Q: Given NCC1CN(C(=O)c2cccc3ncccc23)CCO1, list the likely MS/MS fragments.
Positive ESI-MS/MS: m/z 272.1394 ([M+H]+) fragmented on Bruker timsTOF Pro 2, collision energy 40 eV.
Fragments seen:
Low abundance: 101.039 103.055
Less abundant: 130.066
Abundant: 128.050 156.045 158.060
